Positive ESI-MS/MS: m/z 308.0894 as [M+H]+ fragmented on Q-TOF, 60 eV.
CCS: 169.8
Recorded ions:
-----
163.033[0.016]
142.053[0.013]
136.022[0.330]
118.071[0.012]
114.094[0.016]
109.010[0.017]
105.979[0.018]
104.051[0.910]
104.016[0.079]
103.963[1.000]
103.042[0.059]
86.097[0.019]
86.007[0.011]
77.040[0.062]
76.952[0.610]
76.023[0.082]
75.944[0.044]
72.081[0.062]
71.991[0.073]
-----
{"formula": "C14H17N3OS2", "smiles": "CC(C)N(C)C(=O)CSc1nc(-c2ccccc2)ns1", "name": "N-methyl-2-[(3-phenyl-1,2,4-thiadiazol-5-yl)sulfanyl]-N-(propan-2-yl)acetamide"}
